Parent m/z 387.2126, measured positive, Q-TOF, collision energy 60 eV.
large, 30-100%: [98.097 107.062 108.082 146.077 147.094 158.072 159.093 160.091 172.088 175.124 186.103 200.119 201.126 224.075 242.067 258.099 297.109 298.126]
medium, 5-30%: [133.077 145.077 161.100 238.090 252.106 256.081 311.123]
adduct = [M+H]+
neutral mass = 386.2042
precursor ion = C17H26F3N6O+
formula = C17H25F3N6O
rdbe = 7
groups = alcohol; tertiary amine; aniline nitrogen; piperazine; trifluoromethyl
smiles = Cc1c(N2CCN(CC(C)(C)O)C(C)C2)nn2c(C(F)(F)F)nnc2c1C
